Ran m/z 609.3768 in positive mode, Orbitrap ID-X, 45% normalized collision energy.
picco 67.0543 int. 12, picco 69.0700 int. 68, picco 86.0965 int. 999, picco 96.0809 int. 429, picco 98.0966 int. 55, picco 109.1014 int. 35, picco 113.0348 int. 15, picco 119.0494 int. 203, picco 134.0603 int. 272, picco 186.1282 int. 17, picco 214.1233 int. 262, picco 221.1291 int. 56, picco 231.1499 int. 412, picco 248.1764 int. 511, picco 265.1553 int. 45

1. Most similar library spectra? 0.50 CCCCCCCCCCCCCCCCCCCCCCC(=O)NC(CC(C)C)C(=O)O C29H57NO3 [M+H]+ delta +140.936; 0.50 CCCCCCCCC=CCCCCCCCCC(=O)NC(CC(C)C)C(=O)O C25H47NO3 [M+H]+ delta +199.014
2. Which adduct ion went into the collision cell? [M+H]+
3. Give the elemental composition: C33H48N6O5
4. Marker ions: 86.0965 = leucine/isoleucine immonium
5. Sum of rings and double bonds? 13
6. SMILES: O=C(NC(C(=O)NCc1cccc(C(=O)N2CCC(CN)CC2)c1)C(C)CC)C(CC1CCCCC1)NC(=O)c1ccno1
